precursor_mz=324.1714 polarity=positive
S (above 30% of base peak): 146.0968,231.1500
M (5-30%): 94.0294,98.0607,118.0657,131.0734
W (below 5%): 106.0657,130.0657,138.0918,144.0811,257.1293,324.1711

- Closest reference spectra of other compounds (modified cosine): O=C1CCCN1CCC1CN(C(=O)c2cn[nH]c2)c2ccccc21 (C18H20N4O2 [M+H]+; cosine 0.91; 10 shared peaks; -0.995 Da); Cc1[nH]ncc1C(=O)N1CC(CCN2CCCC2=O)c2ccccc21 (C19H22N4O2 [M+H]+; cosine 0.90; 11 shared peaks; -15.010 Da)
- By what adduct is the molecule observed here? [M+H]+
- Molecular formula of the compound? C19H21N3O2
- Which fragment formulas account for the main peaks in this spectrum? 231.1500 C14H19N2O+, 146.0968 C10H12N+, 94.0294 C5H4NO+
- Predicted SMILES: O=C1CCCN1CCC1CN(C(=O)c2ccc[nH]2)c2ccccc21
- Instrument: Bruker timsTOF Pro 2
- Which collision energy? 20/40/60 eV combined
- Collision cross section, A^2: 169.7
